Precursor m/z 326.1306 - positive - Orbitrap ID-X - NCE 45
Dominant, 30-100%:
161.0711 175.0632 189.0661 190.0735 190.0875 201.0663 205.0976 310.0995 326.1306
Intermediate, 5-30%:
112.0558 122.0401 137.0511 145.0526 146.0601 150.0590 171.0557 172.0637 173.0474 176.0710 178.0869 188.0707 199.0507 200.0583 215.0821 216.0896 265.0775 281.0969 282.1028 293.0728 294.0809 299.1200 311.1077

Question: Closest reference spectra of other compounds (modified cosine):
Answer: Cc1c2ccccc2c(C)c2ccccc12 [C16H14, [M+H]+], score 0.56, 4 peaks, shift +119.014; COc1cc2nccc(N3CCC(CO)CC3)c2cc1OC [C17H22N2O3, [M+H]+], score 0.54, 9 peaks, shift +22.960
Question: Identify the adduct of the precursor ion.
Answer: [M+H]+
Question: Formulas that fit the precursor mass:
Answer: C13H19F4N3S (-0.8 ppm), C15H17F2N3O3 (-1.5 ppm), C18H16FN3O2 (+2.1 ppm), C10H17F6N3O2 (+2.5 ppm), C15H20ClF4N (+3.9 ppm); 27 CHNOPSFCl formulas within 5 ppm
Question: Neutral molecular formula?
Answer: C18H16FN3O2
Question: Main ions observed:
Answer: 310.0995 C17H13FN3O2+, 201.0663 C11H9N2O2+, 200.0583 C11H8N2O2+
Question: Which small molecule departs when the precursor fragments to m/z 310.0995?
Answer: CH4
Question: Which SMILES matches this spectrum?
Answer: COc1cc2c(cc1OC)-c1[nH]nc(Nc3cccc(F)c3)c1C2
